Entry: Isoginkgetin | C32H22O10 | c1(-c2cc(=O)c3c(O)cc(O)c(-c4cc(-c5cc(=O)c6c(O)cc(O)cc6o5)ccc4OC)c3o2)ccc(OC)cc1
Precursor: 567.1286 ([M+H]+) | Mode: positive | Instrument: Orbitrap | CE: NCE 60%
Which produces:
95.049,"43"
121.028,"117"
125.060,"32"
133.065,"27"
135.044,"1000"
153.018,"94"
283.061,"58"
297.077,"30"
